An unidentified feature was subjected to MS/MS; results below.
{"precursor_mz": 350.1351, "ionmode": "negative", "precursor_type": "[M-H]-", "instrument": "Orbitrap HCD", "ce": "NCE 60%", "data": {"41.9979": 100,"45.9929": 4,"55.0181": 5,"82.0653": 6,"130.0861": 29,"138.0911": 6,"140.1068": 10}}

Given [M-H]-, one obtains M = 350.1351 + 1.0073 = 351.1424 Da.
Filtering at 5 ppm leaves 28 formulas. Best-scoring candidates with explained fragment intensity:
C11H22ClN7O4 +0.6 ppm, 100%
C10H22N7O5P +1.1 ppm, 100%
C16H21N3O6 -1.9 ppm, 100%
Rather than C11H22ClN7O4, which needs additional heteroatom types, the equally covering C16H21N3O6 is selected (-1.9 ppm, RDBE 8).
So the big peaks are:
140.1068 C8H14NO-, loss of C8H6N2O5
138.0911 C8H12NO-, loss of C8H8N2O5
130.0861 C6H12NO2-, loss of C10H8N2O4
82.0653 C5H8N-, loss of C11H12N2O6
41.9979 CNO-, loss of C15H20N2O5; cyanate
Rough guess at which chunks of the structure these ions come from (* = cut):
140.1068 *CCC(=O)NC(*)CC(C)C
138.0911 *CCC(=O)NC(*)CC(C)C
130.0861 *NC(CC(C)C)C(=O)O
82.0653 *NC(*)CC(C)C
In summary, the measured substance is c1cc(C(=O)NCCC(=O)NC(CC(C)C)C(=O)O)ccc1[N+](=O)[O-], of composition C16H21N3O6.
